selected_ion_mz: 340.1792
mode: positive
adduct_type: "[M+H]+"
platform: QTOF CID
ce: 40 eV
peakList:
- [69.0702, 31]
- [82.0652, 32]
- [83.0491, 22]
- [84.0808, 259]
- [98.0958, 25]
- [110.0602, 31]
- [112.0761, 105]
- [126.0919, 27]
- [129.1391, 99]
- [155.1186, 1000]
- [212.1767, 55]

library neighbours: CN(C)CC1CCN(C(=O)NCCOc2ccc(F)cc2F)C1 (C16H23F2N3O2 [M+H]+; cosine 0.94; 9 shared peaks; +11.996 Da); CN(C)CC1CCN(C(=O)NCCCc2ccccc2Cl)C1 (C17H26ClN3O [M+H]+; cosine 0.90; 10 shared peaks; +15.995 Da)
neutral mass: 339.1714
formula: C17H26ClN3O2
smiles: CC(CNC(=O)N1CCC(CN(C)C)C1)Oc1ccc(Cl)cc1
